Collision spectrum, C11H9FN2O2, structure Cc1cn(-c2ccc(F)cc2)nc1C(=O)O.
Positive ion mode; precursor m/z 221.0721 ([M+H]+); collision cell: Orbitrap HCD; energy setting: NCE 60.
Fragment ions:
strong (>30%): 54.034 113.040 122.040 123.035 135.048 146.040 148.056
medium (5-30%): 75.023 95.029 121.045 128.049 129.045 154.040 155.060 158.040 160.043 164.051 173.051 203.061 221.072
